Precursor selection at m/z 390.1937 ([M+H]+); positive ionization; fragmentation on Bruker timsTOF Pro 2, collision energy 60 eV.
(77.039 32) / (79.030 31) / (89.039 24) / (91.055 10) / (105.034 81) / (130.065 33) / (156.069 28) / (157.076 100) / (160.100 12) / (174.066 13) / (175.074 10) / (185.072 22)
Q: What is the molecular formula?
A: C22H23N5O2
Q: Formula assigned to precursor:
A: C22H24N5O2+
Q: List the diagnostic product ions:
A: 105.034 = benzoyl, 91.055 = benzyl/tropylium, 77.039 = phenyl
Q: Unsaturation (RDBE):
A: 14
Q: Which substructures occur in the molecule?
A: amide, aniline nitrogen, benzene ring, pyrrolidine, pyrazole
Q: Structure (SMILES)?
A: C(=O)(Nc1cc(C(N)=O)ccc1N1CCCC1)c1ccc(Cn2cccn2)cc1
